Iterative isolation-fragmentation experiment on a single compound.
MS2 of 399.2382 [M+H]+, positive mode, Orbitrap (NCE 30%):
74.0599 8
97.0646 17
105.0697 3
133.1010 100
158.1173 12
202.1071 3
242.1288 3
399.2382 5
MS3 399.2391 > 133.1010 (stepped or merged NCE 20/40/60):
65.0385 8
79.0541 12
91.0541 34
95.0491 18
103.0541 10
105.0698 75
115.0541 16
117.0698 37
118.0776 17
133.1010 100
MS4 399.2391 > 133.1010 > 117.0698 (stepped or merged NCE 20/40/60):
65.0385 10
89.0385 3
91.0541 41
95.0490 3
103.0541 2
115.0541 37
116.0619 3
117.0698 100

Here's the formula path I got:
C22H31N4O3+ -(C12H18N4O3)-> C10H13+ -(CH4)-> C9H9+
- What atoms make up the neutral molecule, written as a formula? C22H30N4O3
- Proposed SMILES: CC(C)c1ccc(Cn2nccc2NC(=O)N2CCOC3(CCCOC3)C2)cc1
